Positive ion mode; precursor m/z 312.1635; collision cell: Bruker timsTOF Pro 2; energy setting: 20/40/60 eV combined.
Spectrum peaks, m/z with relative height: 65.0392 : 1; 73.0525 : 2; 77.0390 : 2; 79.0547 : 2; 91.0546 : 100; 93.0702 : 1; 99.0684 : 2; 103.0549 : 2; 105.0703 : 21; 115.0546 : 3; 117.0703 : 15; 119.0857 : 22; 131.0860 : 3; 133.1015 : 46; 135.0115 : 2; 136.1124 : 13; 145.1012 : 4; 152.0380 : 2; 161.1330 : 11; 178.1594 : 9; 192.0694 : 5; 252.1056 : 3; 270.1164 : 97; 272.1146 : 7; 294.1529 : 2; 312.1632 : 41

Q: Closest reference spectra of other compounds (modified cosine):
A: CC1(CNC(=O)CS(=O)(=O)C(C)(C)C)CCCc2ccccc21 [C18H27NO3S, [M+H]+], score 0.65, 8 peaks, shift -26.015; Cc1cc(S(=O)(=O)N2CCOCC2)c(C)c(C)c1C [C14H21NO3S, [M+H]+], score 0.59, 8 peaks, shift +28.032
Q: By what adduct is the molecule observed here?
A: [M+H]+
Q: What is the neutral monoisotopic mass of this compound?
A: 311.1555
Q: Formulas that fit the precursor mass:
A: C16H25NO3S (+2.3 ppm), C14H27F2NS2 (+3.0 ppm), C12H24F2N3O2P (-3.8 ppm), C13H29NO3S2 (-8.6 ppm), C11H23F2N5OS (-9.4 ppm); 23 CHNOPSFCl formulas within 10 ppm
Q: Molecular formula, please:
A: C16H25NO3S
Q: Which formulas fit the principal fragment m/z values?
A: 270.1164 C13H20NO3S+; 133.1015 C10H13+; 91.0546 C7H7+
Q: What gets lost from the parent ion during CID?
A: C3H6 (propene) to 270.1164
Q: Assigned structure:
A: CC(C)c1ccc(CCCNC(=O)CS(=O)(=O)CC)cc1
